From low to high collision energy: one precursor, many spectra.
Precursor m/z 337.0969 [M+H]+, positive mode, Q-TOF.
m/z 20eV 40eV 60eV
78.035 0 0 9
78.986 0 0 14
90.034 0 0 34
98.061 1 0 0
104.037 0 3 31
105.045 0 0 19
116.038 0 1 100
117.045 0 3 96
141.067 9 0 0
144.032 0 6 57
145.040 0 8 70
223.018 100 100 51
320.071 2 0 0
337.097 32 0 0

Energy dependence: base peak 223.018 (C9H7N2O3S+) at low CE -> 116.038 (C7H4N2+) at high CE.
fragments: 223.018 C9H7N2O3S+; 145.040 C8H5N2O+; 117.045 C7H5N2+; 116.038 C7H4N2+; 78.986 CH3O2S+
formula: C14H16N4O4S
smiles: CS(=O)(=O)c1nc(C(=O)N2CCC(C(N)=O)C2)c2ccccn12
